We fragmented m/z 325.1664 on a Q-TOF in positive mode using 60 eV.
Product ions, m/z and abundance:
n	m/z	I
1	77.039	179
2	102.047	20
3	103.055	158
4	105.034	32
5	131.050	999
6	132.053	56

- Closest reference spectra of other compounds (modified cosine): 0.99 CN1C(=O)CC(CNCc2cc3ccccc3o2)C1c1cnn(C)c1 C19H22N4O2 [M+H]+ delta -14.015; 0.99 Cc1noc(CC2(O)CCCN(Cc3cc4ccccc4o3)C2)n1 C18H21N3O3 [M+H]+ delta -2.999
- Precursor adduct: [M+H]+
- Which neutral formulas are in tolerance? C18H20N4O2 (+1.5 ppm), C13H21ClN8 (+4.2 ppm), C14H26ClFN2O3 (-7.6 ppm), C11H25N4O5P (+8.8 ppm); 35 CHNOPSFCl formulas within 10 ppm
- Neutral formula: C18H20N4O2
- Composition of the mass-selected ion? C18H21N4O2+
- What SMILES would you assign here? NC(=O)c1cnn2c1CC(CNCc1cc3ccccc3o1)CC2
